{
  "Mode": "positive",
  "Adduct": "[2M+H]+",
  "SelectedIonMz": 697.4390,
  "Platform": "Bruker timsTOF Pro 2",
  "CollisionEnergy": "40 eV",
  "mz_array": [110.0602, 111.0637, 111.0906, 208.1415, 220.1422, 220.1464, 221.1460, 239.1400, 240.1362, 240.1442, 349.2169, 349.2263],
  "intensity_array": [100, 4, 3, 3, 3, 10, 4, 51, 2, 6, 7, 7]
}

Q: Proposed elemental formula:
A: C18H28N4O3
Q: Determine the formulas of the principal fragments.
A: 239.1400 C12H19N2O3+, 220.1464 C12H18N3O+, 111.0906 C6H11N2+, 110.0602 C6H8NO+
Q: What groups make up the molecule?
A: amide; lactam; pyrazole
Q: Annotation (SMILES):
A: C1(COCC(=O)NCC2CC(=O)N(C)C2c2c(C)nn(C)c2C)CC1
